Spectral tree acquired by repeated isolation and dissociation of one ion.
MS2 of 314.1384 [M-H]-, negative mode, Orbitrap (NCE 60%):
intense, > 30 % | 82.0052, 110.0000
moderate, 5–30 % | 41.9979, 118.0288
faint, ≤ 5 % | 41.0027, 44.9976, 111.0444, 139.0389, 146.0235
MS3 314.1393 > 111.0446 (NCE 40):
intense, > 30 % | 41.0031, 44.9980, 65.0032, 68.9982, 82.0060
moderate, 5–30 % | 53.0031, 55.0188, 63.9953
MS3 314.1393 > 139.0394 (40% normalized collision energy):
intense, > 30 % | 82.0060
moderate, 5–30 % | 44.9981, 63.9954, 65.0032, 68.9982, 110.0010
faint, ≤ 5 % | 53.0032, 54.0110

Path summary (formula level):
C18H20NO4- -(C12H13NO2)-> C6H7O2-
C18H20NO4- -(C11H13NO)-> C7H7O3-
Question: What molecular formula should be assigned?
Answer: C18H21NO4
Question: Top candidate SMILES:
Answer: CCCCc1ccc(NC(=O)c2cc(=O)c(OCC)co2)cc1
